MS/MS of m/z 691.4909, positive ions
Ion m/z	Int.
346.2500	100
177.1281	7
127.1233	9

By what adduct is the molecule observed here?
[2M+H]+
Neutral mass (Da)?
345.2416
Neutral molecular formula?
C20H31N3O2
Main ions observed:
346.2500 C20H32N3O2+; 177.1281 C12H17O+; 127.1233 C7H15N2+
Structure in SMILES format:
c1cc(C)cc(OCC(C)C)c1CNC(=O)N1CCN2CCC1CC2
Give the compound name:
N-{[4-methyl-2-(2-methylpropoxy)phenyl]methyl}-1,4-diazabicyclo[3.2.2]nonane-4-carboxamide
Instrument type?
Bruker timsTOF Pro 2
Collision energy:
20/40/60 eV combined
Collision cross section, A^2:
271.9
